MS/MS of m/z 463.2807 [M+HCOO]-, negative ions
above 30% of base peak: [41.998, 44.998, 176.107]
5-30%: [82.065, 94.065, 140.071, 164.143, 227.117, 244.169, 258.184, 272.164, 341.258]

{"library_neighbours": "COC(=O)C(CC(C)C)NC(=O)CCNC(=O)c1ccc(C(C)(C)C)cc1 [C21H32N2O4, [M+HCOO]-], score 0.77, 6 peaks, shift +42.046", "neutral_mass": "418.2832", "formula": "C24H38N2O4", "precursor_ion": "C25H39N2O6-", "smiles": "COC(=O)C(CC(C)C)NC(=O)C(CC(C)C)NC(=O)c1ccc(C(C)(C)C)cc1", "instrument": "Orbitrap ID-X", "collision_energy": "60% (normalized)"}
